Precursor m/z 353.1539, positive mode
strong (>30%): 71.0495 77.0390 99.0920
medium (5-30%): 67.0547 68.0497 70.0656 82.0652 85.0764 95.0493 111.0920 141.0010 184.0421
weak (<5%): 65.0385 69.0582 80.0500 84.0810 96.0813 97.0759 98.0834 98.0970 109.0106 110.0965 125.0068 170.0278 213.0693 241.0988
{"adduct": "[M+H]+", "candidate_formulas": "C25H20O2 (+0.8 ppm), C15H29O5PS (-2.0 ppm), C17H24N2O4S (+2.7 ppm), C14H20N6O5 (-8.2 ppm), C17H21FN2O5 (+9.0 ppm); 70 CHNOPSFCl formulas within 10 ppm", "formula": "C17H24N2O4S", "fragments": "184.0421 C8H10NO2S+; 141.0010 C6H5O2S+; 99.0920 C5H11N2+; 77.0390 C6H5+; 71.0495 C4H7O+; 70.0656 C4H8N+; 68.0497 C4H6N+; 67.0547 C5H7+", "diagnostic_ions": "77.0390 = phenyl", "smiles": "O=C(O)CC1(CN2CCCN(S(=O)(=O)c3ccccc3)CC2)CC1", "instrument": "Bruker timsTOF Pro 2", "collision_energy": "60 eV", "ccs": "178.3"}
